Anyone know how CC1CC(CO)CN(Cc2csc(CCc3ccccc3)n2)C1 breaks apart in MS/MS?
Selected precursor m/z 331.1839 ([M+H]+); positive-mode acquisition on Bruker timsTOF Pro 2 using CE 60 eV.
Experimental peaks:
70.995 = 1000
91.055 = 599 (C7H7+)
105.070 = 327 (C8H9+)
110.097 = 76 (C7H12N+)
115.055 = 216
117.057 = 84
128.063 = 407
130.066 = 61
132.082 = 437
154.066 = 122
156.081 = 118
161.043 = 291
167.074 = 129
168.081 = 784
187.046 = 267 (C11H9NS+)
200.054 = 69 (C12H10NS+)
202.069 = 422 (C12H12NS+)
Collision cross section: 175.0
